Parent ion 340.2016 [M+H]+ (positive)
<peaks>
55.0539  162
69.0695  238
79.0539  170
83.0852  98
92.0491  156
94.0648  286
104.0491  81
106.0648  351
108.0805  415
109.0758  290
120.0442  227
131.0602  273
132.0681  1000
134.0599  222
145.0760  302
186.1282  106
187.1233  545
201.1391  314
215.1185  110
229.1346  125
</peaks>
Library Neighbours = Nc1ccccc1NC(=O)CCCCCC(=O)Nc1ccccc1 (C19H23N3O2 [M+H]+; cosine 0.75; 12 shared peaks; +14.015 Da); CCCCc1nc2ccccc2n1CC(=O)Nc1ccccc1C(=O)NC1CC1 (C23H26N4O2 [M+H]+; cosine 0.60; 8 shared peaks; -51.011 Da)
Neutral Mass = 339.1947
Formula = C20H25N3O2
Precursor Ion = C20H26N3O2+
Fragments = 201.1391 C13H17N2+, 187.1233 C12H15N2+, 132.0681 C8H8N2+, 108.0805 C7H10N+, 106.0648 C7H8N+
Instrument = Orbitrap ID-X
Collision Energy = 60% (normalized)
